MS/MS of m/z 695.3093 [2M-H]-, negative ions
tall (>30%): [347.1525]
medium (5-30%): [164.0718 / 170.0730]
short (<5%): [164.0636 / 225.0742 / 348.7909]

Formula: C20H20N4O2
Fragments: 347.1525 C20H19N4O2-; 170.0730 C10H8N3-; 164.0718 C9H10NO2-
Smiles: c1cncc(C2c3[nH]cnc3CCN2C(=O)C(OC)c2ccccc2)c1
Instrument: Bruker timsTOF Pro 2
Collision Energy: stepped 20/40/60 eV
